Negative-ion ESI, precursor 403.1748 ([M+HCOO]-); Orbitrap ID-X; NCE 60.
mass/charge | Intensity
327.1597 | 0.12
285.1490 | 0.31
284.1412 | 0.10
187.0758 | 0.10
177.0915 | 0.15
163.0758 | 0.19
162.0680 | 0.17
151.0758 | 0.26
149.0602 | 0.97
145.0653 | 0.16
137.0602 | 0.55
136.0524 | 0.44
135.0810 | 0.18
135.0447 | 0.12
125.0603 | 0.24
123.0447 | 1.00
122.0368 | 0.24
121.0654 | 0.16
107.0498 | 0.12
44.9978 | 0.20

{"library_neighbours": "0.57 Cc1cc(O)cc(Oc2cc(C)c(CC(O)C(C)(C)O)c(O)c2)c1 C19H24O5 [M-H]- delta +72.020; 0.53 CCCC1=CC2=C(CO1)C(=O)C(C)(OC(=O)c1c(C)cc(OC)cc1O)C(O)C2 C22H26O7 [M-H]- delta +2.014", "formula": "C21H26O5", "fragments": "149.0602 C9H9O2-, 137.0602 C8H9O2-, 123.0447 C7H7O2-", "name": "prednisone", "smiles": "CC12C=CC(=O)C=C1CCC1C2C(=O)CC2(C)C1CCC2(O)C(=O)CO"}
